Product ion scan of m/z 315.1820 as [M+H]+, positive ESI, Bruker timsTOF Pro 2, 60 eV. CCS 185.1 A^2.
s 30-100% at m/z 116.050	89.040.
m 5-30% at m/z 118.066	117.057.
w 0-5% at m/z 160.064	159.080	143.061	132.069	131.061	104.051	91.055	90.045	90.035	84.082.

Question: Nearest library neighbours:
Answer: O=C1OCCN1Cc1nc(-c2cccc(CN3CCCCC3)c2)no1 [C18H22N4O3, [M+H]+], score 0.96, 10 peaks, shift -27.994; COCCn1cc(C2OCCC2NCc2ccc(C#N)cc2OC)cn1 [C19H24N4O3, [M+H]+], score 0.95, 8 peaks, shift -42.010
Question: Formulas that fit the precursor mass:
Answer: C17H22N4O2 (+1.4 ppm), C14H23FN4O3 (-2.2 ppm), C12H23ClN8 (+4.1 ppm), C14H28F2O3S (+6.4 ppm), C10H27N4O5P (+9.0 ppm); 28 CHNOPSFCl formulas within 10 ppm
Question: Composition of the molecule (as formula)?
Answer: C17H22N4O2
Question: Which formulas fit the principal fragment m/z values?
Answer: 160.064 C9H8N2O+, 131.061 C8H7N2+, 118.066 C8H8N+, 116.050 C8H6N+, 91.055 C7H7+, 89.040 C7H5+
Question: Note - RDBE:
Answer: 9
Question: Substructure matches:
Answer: amide, tertiary amine, benzene ring, piperidine
Question: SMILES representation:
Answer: CC(=O)NCc1nc(-c2cccc(CN3CCCCC3)c2)no1
